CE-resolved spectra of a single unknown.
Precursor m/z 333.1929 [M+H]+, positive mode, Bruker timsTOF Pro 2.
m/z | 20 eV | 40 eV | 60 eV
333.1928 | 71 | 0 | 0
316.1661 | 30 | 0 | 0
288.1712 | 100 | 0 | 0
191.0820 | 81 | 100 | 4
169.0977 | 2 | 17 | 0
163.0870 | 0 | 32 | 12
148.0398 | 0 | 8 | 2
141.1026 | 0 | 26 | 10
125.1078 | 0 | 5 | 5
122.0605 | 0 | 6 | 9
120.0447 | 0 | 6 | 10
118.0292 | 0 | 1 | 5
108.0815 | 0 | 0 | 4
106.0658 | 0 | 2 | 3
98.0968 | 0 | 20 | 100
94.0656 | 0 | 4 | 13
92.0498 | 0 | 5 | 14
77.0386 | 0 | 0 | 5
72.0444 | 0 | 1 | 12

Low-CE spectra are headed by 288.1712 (C16H22N3O2+); high-CE spectra are headed by 98.0968 (C6H12N+).
- Give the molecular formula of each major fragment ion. 316.1661 C17H22N3O3+; 288.1712 C16H22N3O2+; 191.0820 C10H11N2O2+; 169.0977 C8H13N2O2+; 163.0870 C9H11N2O+; 141.1026 C7H13N2O+; 98.0968 C6H12N+; 94.0656 C6H8N+
- Empirical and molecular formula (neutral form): C17H24N4O3
- Which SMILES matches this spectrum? Cc1nc(C(=O)N(C)C)ccc1C(=O)N1CCC(C)CC1C(N)=O
- Annotated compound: 5-(2-carbamoyl-4-methylpiperidine-1-carbonyl)-N,N,6-trimethylpyridine-2-carboxamide
